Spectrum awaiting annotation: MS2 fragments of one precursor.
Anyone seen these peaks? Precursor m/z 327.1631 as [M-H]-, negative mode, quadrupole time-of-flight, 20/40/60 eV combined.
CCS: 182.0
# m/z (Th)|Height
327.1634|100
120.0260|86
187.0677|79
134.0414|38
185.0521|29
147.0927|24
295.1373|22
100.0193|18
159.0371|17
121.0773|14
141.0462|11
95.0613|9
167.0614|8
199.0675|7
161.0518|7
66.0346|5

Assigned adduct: [M-H]-. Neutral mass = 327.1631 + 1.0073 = 328.1704 Da.
40 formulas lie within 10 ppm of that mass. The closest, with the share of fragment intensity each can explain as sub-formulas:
C12H29ClN4O2S +1.2 ppm, 76%
C18H21FN4O +1.3 ppm, 100%
C11H18F2N10 +6.0 ppm, 86%
C13H24N6O2S +6.8 ppm, 95%
Fragment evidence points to C18H21FN4O; deviation +1.3 ppm, 10 rings plus double bonds.
Interpreting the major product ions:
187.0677 C11H8FN2-, loss of C7H12N2O
185.0521 C11H6FN2-, loss of C7H14N2O
147.0927 C9H11N2-, loss of C9H9FN2O
134.0414 C8H5FN-, loss of C10H15N3O
120.0260 C7H3FN-, loss of C11H17N3O
The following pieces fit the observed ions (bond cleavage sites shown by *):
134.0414 *Cc1ccc(C#N)c(F)c1
120.0260 *c1ccc(C#N)c(F)c1
It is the C18H21FN4O compound drawn as C1(c2nc(C)c(C)[nH]2)CC(OC)CN1Cc1ccc(C#N)c(F)c1.
